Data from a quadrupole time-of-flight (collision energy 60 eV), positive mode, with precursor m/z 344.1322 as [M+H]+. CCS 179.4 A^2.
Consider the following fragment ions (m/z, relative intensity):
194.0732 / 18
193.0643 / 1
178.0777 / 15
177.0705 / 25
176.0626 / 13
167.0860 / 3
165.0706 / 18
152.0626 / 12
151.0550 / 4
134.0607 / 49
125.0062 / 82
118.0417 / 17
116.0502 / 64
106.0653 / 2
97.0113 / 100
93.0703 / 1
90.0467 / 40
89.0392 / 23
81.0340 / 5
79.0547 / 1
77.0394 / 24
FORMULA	C19H21NO3S
SMILES	O=C(NC1CCCC1)c1ccccc1CS(=O)(=O)c1ccccc1
NAME	2-[(benzenesulfonyl)methyl]-N-cyclopentylbenzamide
